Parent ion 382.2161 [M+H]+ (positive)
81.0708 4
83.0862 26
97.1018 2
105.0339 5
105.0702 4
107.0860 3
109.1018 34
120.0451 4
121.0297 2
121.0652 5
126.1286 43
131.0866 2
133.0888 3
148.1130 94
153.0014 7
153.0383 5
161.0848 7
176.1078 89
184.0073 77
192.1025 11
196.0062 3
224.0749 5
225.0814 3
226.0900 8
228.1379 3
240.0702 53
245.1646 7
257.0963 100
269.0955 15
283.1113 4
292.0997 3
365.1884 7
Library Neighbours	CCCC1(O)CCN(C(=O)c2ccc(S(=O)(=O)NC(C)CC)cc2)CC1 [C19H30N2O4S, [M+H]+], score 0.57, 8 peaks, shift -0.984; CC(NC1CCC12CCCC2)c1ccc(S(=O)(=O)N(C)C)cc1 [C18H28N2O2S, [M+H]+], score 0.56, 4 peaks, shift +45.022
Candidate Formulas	C19H31N3O3S (+0.6 ppm), C14H26F3N7O2 (-3.1 ppm), C16H29F6NO2 (-3.7 ppm), C18H34Cl2FN3 (-6.7 ppm), C16H35N3O3S2 (-8.3 ppm); 48 CHNOPSFCl formulas within 10 ppm
Formula	C19H31N3O3S
Precursor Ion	C19H32N3O3S+
Fragments	184.0073 C7H6NO3S+; 176.1078 C11H14NO+; 148.1130 C10H14N+
Smiles	CCN(CC)C(=O)c1ccc(S(=O)(=O)NC(CN)C2CCCCC2)cc1
Instrument	Bruker timsTOF Pro 2
Collision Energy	40 eV
Ccs	202.8
